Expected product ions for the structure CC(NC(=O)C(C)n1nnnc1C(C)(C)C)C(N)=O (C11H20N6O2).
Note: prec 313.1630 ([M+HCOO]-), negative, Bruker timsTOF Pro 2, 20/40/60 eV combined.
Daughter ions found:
87.058 (0.11) "C3H7N2O-" / 97.078 (0.03) "C5H9N2-" / 125.083 (0.35) "C5H9N4-" / 156.078 (0.23) / 267.157 (1.00) "C11H19N6O2-"
